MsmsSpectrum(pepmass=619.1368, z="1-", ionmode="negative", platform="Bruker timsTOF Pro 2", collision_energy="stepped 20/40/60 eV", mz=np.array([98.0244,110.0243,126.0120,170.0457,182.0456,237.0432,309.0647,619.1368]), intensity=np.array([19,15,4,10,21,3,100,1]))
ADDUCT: [2M-H]-
FORMULA: C14H15ClN2O4
GROUPS: carboxylic acid; amide; lactam; benzene ring; aryl chloride
SMILES: O=C(O)CCNC(=O)C1CC(=O)N(c2ccc(Cl)cc2)C1
